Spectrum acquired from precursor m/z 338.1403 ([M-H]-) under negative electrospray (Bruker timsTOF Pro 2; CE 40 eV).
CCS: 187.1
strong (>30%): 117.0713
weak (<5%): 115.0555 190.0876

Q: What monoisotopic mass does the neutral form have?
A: 339.1471
Q: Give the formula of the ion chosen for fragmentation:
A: C20H20NO4-
Q: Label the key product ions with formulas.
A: 190.0876 C11H12NO2-, 117.0713 C9H9-, 115.0555 C9H7-
Q: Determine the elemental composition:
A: C20H21NO4
Q: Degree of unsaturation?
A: 11
Q: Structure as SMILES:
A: O=C(O)C1CN(C(=O)COCc2ccccc2)CC1c1ccccc1
